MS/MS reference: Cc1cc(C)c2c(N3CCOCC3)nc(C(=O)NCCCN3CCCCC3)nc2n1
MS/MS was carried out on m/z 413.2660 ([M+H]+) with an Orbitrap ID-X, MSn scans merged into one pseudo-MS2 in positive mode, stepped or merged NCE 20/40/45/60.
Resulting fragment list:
small peaks (<5%): m/z 273.1347,133.0759,179.1176,173.1073,185.0822,326.1973,104.0493,213.1136
mid-size peaks (5-30%): m/z 243.1241,245.1397,261.1346,124.1118,126.1276,160.0868,98.0962
big peaks (>30%): m/z 413.2658,300.1455,328.1767,158.0711
